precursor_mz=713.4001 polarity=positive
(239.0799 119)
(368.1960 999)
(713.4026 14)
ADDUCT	[2M+Na]+
NEUTRAL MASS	345.2052
FORMULA	C19H27N3O3
PRECURSOR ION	C38H54N6NaO6+
FRAGMENTS	239.0799 C12H12N2NaO2+
GROUPS	lactam; methoxy; urea; benzene ring; piperidine
SMILES	COC1CCN(C(=O)NCCN2CCc3ccccc3C2=O)C(C)C1
INSTRUMENT	Bruker timsTOF Pro 2
COLLISION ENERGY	stepped 20/40/60 eV
CCS	272.0
